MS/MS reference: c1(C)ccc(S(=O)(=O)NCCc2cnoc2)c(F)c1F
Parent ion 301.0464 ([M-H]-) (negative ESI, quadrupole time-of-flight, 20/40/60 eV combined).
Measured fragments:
**30-100%** 77.966	206.009
**5-30%** 142.047	186.003
**0-5%** 127.037	253.047	273.053	301.048
